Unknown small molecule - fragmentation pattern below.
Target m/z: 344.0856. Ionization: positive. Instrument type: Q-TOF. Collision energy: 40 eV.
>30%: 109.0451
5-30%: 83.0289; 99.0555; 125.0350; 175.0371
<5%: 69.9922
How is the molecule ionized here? [M+H]+
Proposed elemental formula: C14H12F3N3O4
Structural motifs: amide, benzene ring, trifluoromethyl
SMILES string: Cc1cc(NC(=O)C(=O)NCc2ccccc2OC(F)(F)F)no1
